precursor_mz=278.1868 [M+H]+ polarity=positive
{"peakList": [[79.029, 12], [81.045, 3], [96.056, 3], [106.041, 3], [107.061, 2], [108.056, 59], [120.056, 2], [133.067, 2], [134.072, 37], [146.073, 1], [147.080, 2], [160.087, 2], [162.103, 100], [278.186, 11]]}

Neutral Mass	277.1790
Candidate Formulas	C15H23N3O2 (+1.8 ppm), C13H28NO3P (-4.2 ppm), C14H28ClNO2 (-4.8 ppm), C10H24ClN7 (+4.9 ppm), C8H20FN9O (+7.4 ppm); 7 CHNOPSFCl formulas within 10 ppm
Formula	C15H23N3O2
Precursor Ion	C15H24N3O2+
Fragments	162.103 C9H12N3+, 134.072 C7H8N3+, 108.056 C5H6N3+
Rdbe	6
Smiles	c1cnc(N2CCC(OCC3CCCCO3)CC2)nc1
Instrument	Bruker timsTOF Pro 2
Collision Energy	stepped 20/40/60 eV
Ccs	159.3
